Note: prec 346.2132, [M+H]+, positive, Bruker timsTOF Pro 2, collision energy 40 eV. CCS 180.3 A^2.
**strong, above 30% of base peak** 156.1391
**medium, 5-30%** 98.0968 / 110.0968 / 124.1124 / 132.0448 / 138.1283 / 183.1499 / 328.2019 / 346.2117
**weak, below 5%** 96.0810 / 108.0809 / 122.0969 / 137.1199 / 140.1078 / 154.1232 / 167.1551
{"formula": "C19H27N3O3", "groups": "amide, alcohol, tertiary amine, nitrile, benzene ring, piperidine", "smiles": "C1(CN(C)C(=O)COc2ccccc2C#N)CCN(CC(C)O)CC1"}
